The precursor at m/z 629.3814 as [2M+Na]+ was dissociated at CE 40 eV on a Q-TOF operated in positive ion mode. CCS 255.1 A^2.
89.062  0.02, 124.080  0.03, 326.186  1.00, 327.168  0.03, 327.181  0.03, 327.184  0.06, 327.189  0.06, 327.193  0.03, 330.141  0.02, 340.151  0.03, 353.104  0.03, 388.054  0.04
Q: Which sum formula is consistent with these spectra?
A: C17H25N3O2
Q: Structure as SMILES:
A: CCC1(CC)C(OC)CC1N(C)C(=O)c1cc(C#N)cn1C
